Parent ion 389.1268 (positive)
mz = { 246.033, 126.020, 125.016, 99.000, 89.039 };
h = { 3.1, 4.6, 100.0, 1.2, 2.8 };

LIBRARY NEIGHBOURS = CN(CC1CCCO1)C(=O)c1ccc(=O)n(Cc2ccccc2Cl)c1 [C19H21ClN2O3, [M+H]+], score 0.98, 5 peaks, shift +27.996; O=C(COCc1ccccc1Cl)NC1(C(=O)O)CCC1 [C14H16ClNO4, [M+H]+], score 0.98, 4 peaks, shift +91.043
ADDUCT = [M+H]+
NEUTRAL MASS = 388.1190
FORMULA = C20H21ClN2O4
PRECURSOR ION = C20H22ClN2O4+
SMILES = CC1CCC(C(=O)O)CN1C(=O)c1ccc(=O)n(Cc2ccccc2Cl)c1
INSTRUMENT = Bruker timsTOF Pro 2
COLLISION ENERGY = 40 eV
CCS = 188.3
